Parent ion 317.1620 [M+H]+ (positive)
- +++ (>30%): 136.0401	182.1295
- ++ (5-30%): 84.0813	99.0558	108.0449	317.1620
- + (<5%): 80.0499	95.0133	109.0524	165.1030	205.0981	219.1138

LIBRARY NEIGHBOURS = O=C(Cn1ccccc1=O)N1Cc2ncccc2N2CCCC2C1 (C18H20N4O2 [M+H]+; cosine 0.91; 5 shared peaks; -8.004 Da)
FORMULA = C16H20N4O3
FRAGMENTS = 182.1295 C9H16N3O+; 136.0401 C7H6NO2+; 108.0449 C6H6NO+; 99.0558 C4H7N2O+; 84.0813 C5H10N+; 80.0499 C5H6N+
RDBE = 9
SMILES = Cc1nc(O)ccc1C(=O)NC1CCCC1Oc1cnn(C)c1
INSTRUMENT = Bruker timsTOF Pro 2
COLLISION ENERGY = 20/40/60 eV combined
